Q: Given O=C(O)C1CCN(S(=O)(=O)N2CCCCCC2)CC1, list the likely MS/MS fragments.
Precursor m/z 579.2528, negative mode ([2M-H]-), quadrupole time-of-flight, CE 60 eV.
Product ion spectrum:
148.0436	4	C5H10NO2S-
162.0598	16	C6H12NO2S-
177.0702	10	C6H13N2O2S-
190.0179	8	C6H8NO4S-
245.1328	95	C11H21N2O2S-
289.1228	100	C12H21N2O4S-
CCS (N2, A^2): 227.9
